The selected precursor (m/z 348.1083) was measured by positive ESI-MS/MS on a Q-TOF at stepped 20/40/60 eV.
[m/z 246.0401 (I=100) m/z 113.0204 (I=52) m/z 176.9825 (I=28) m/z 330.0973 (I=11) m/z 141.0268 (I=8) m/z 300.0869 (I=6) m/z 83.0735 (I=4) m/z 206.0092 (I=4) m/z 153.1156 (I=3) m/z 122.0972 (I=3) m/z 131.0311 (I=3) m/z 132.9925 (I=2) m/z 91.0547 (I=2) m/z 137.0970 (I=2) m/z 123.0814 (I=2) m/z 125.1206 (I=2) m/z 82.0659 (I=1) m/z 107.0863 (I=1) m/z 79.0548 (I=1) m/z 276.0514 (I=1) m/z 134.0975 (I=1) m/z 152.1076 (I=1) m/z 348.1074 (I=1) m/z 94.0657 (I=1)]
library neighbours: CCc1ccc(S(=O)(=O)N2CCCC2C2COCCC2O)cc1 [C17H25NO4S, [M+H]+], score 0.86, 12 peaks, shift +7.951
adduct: [M+H]+
neutral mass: 347.1003
formula: C15H19F2NO4S
fragments: 246.0401 C10H10F2NO2S+, 176.9825 C6H3F2O2S+, 113.0204 C6H3F2+
smiles: O=S(=O)(c1cc(F)cc(F)c1)N1CCCC1C1COCCC1O
